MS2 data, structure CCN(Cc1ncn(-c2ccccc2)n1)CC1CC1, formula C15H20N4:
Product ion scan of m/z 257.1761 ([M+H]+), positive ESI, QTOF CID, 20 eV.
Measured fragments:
112.1123:34[C7H14N+] 146.0715:6[C8H8N3+] 158.0720:18[C9H8N3+] 200.1189:30[C12H14N3+] 203.1298:51[C11H15N4+] 215.1296:18[C12H15N4+] 257.1766:100[C15H21N4+]
